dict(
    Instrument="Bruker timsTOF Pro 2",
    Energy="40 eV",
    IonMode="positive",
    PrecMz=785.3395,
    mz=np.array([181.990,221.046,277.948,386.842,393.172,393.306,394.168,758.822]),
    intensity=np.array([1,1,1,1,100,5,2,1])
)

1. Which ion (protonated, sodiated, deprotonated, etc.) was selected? [2M+H]+
2. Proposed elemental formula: C22H21FN4O2
3. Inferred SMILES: CC(NC(=O)C1CC12CCOc1ccc(F)cc12)c1ccc(-n2cncn2)cc1
